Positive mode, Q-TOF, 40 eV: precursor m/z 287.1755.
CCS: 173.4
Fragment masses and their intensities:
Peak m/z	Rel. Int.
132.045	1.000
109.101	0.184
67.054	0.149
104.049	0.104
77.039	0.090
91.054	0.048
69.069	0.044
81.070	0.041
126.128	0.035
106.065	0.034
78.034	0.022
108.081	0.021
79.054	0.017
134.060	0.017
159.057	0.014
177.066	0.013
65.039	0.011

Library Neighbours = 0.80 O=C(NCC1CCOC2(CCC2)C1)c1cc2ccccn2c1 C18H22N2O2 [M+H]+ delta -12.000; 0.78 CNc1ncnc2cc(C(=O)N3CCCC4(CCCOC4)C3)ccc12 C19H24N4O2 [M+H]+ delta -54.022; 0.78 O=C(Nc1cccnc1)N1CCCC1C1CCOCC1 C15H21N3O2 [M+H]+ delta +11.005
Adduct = [M+H-CH3OH]+
Neutral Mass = 318.1943
Candidate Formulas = C18H26N2O3 (+0.3 ppm), C16H28F2N2S (+1.0 ppm), C11H26N8OS (-1.9 ppm), C14H22N8O (+8.7 ppm); 16 CHNOPSFCl formulas within 10 ppm
Formula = C18H26N2O3
Fragments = 132.045 C8H6NO+, 109.101 C8H13+, 67.054 C5H7+
Smiles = CCC1CCCC(NC(=O)C(=O)Nc2cccc(COC)c2)C1
